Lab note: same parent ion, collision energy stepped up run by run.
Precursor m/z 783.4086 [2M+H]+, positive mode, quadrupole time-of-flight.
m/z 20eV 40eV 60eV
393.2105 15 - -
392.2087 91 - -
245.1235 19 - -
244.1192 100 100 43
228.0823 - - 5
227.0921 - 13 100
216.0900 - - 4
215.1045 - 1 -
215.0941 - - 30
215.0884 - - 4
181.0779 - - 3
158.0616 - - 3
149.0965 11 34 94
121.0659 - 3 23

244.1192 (C12H14N5O+) rules the low-energy spectrum, and 227.0921 (C12H11N4O+) rules the high-energy one.
1. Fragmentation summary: 392.2087 C22H26N5O2+; 244.1192 C12H14N5O+; 227.0921 C12H11N4O+; 215.0941 C11H11N4O+; 149.0965 C10H13O+
2. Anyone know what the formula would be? C22H25N5O2
3. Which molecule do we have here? 1-({[2-(2-methoxyphenyl)propan-2-yl]amino}methyl)-4,7-dimethyl-4H,5H-[1,2,4]triazolo[4,3-a]quinazolin-5-one
4. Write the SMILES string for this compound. COc1ccccc1C(C)(C)NCc1nnc2n(C)c(=O)c3cc(C)ccc3n12
